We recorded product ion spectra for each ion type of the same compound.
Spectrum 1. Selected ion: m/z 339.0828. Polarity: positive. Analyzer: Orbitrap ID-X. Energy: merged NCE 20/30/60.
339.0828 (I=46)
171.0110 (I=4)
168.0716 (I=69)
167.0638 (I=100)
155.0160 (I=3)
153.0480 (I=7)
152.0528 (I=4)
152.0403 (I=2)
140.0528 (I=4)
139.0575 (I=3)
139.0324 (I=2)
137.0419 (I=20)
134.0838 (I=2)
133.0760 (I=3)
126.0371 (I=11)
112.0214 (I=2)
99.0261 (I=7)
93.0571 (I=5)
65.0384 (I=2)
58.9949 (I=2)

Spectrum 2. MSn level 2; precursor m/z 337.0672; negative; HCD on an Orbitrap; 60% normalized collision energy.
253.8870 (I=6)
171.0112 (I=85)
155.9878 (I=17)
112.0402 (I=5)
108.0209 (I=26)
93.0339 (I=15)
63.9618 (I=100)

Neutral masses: 338.0755 from 339.0828 as [M+H]+, 338.0745 from 337.0672 as [M-H]-.
- What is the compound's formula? C15H18N2O3S2
- Note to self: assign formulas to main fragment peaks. from the [M-H]- precursor, 171.0112 C7H7O3S-, 155.9878 C6H4O3S-, 93.0339 C6H5O-, 63.9618 O2S-
- What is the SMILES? S(=O)(=O)(NN=C(C)c1ccc(CC)s1)c1ccc(OC)cc1
